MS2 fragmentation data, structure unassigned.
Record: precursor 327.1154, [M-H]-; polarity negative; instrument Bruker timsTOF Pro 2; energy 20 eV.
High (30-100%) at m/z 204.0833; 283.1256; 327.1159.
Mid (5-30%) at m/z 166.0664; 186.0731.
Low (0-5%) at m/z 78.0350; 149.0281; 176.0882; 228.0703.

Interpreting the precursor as [M-H]- gives M = 327.1154 + 1.0073, i.e. 328.1227 Da.
Formula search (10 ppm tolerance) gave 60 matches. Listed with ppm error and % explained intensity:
C18H17FN2O3 +1.1 ppm, 100%
C11H25N2O5PS +1.5 ppm, 100%
C10H21FN4O5S +3.1 ppm, 100%
C11H14F2N8O2 +5.8 ppm, 100%
C11H14F2N8O2 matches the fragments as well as C18H17FN2O3; still, the formula is C18H17FN2O3 (+1.1 ppm, RDBE 11).
Interpretation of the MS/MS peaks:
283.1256 C17H16FN2O-, loss of carbon dioxide (CO2)
228.0703 C13H9FN2O-, loss of C5H7O2
204.0833 C12H11FNO-, loss of C6H5NO2
186.0731 C12H9FN-, loss of C6H7NO3
166.0664 C12H8N-, loss of C6H8FNO3
149.0281 C8H4FNO-, loss of C10H12NO2
Interpreted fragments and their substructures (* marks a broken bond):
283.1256 *c1ccnc(C(=O)N(Cc2ccc(F)cc2)CC2CC2)c1
228.0703 *c1ccnc(C(=O)N(*)Cc2ccc(F)cc2)c1
204.0833 *C(=O)N(Cc1ccc(F)cc1)CC1CC1
149.0281 *C(=O)N(*)Cc1ccc(F)cc1
Taken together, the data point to c1cc(CN(CC2CC2)C(=O)c2cc(C(=O)O)ccn2)ccc1F (C18H17FN2O3).
